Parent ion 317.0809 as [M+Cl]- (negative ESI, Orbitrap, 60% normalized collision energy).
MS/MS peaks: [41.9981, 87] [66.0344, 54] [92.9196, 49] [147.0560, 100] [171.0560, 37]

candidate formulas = C11H19FO7 (+0.1 ppm), C15H14N4O2 (-0.6 ppm), C10H17F3N4S (-3.9 ppm); 16 CHNOPSFCl formulas within 5 ppm
formula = C15H14N4O2
fragments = 171.0560 C10H7N2O-, 147.0560 C8H7N2O-, 66.0344 C4H4N-, 41.9981 CNO-
smiles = CC(=C1C(=O)Nc2ccc(NC(N)=O)cc21)c1ccc[nH]1
